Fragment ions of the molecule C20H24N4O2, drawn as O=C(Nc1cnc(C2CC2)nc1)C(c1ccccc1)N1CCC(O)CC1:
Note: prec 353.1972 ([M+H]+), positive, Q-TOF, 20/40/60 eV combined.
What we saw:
m/z|Intensity|annotation
84.081|4|C5H10N+
91.055|26|C7H7+
92.052|5|
102.092|8|C5H12NO+
103.055|4|C8H7+
107.061|3|C6H7N2+
119.061|10|C7H7N2+
130.066|7|C9H8N+
133.064|2|
146.072|10|C8H8N3+
157.076|3|C10H9N2+
158.060|6|C10H8NO+
185.071|2|C11H9N2O+
190.123|75|C12H16NO+
197.107|16|C13H13N2+
224.118|52|C14H14N3+
225.116|10|C13H13N4+
252.113|7|C15H14N3O+
335.187|4|C20H23N4O+
353.198|100|C20H25N4O2+
